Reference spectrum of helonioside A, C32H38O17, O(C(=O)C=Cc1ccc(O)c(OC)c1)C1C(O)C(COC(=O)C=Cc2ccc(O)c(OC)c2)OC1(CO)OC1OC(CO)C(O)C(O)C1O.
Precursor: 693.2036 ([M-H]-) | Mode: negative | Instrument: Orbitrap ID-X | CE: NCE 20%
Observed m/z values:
#Peak m/z|height|Annotation
175.0400|100|C10H7O3-
193.0504|5|C10H9O4-
517.1572|5|C22H29O14-
693.2037|3|C32H37O17-
